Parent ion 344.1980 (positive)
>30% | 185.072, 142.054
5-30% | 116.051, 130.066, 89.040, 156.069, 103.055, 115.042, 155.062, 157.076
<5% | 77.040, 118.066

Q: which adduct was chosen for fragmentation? [M+H]+
Anyone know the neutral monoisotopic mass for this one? 343.1896
Formula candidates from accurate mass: C12H31ClN5O2P (+1.0 ppm), C19H25N3O3 (+3.3 ppm), C15H31ClFNO4 (-5.4 ppm); 39 CHNOPSFCl formulas within 10 ppm
Formula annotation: C19H25N3O3
Exercise: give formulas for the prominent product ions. 185.072 C11H9N2O+, 157.076 C10H9N2+, 156.069 C10H8N2+, 155.062 C10H7N2+, 142.054 C9H6N2+, 77.040 C6H5+
Any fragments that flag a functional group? 77.040 = phenyl
Give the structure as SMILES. COCC1CN(C(=O)c2cc(C)n(-c3ccccc3)n2)CC(C)(C)O1
MS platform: Bruker timsTOF Pro 2
Which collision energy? 60 eV
Collision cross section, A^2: 186.6
